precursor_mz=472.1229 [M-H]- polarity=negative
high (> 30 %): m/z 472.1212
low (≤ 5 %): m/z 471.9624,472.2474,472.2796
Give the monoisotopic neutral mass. 473.1306. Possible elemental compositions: C27H21ClFN3O2 (-1.0 ppm), C15H24FN3O13 (+1.8 ppm), C11H30Cl2FN9O2S2 (-4.9 ppm); 167 CHNOPSFCl formulas within 5 ppm. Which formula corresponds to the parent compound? C27H21ClFN3O2. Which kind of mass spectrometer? Orbitrap ID-X. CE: 20% (normalized).
